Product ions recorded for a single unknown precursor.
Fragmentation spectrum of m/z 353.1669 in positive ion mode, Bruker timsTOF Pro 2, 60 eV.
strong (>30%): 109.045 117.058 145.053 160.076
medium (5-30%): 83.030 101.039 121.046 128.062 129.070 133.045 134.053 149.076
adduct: [M+H]+
formula: C21H21FN2O2
smiles: c1(F)ccccc1C1(CNC(=O)Cc2c[nH]c3ccc(OC)cc23)CC1
